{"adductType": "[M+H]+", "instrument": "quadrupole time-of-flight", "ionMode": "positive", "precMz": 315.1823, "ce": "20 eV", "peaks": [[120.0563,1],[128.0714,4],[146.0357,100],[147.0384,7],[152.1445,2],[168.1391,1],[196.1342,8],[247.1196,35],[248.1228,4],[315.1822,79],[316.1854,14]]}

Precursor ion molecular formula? C17H23N4O2+
Annotate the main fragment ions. 247.1196 C12H15N4O2+, 196.1342 C11H18NO2+, 146.0357 C7H4N3O+, 128.0714 C6H10NO2+
Which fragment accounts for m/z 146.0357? C7H4N3O+
Deduce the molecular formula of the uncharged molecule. C17H22N4O2
Predicted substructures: amide, pyrazole
Output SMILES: O=C(c1cnn2ncccc12)N(CC1CCCO1)C1CCCC1
